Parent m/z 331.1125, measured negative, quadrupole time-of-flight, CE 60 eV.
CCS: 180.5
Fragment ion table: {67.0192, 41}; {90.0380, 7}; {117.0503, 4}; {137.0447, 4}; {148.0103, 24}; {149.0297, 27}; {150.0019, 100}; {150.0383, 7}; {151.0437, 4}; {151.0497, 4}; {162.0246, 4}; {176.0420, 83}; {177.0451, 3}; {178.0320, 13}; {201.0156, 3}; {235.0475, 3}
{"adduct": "[M-H]-", "neutral_mass": "332.1195", "precursor_ion": "C17H19N2O3S-", "fragments": "178.0320 C9H8NOS-, 176.0420 C9H8N2S-, 150.0383 C8H8NS-, 137.0447 C8H9S-, 67.0192 C4H3O-", "formula": "C17H20N2O3S", "rdbe": "9", "groups": "amide; furan; thiophene", "smiles": "CCCNC(=O)c1c(NC(=O)c2ccco2)sc2c1CCCC2"}
